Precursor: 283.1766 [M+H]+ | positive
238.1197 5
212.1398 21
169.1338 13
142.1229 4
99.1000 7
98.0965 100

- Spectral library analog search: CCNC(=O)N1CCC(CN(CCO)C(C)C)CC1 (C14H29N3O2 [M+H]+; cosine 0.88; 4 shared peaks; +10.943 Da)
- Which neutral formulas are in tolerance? C13H22N4O3 (+0.5 ppm), C11H24F2N4S (+1.2 ppm), C11H21F3N4O (+9.1 ppm); 12 CHNOPSFCl formulas within 10 ppm
- Based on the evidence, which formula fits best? C13H22N4O3
- Which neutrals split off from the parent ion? C2H7N (dimethylamine or ethylamine) to 238.1197
- Any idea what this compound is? N-ethyl-2-[5-(methoxymethyl)-1,2,4-oxadiazol-3-yl]azepane-1-carboxamide
- Enter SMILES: CCNC(=O)N1CCCCCC1c1noc(COC)n1
- MS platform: Bruker timsTOF Pro 2
- Which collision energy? 20 eV
- Collision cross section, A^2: 163.8
